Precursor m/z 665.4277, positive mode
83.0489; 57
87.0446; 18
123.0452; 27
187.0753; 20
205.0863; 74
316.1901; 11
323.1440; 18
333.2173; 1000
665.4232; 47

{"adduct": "[2M+H]+", "neutral_mass": "332.2100", "formula": "C19H28N2O3", "precursor_ion": "C38H57N4O6+", "fragments": "333.2173 C19H29N2O3+, 205.0863 C12H13O3+, 83.0489 C5H7O+", "smiles": "CC(N)C1CCCN(C(=O)c2ccccc2OCC2CCCO2)C1", "instrument": "Bruker timsTOF Pro 2", "collision_energy": "20/40/60 eV combined", "ccs": "252.3"}
